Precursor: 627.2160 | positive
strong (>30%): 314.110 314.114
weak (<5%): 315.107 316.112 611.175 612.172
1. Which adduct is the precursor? [2M+H]+
2. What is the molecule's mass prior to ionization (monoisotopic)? 313.1038
3. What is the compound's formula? C14H14F3N3O2
4. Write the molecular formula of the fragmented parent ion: C28H29F6N6O4+
5. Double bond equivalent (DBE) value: 8
6. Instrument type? Bruker timsTOF Pro 2
7. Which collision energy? 20 eV
8. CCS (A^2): 225.8
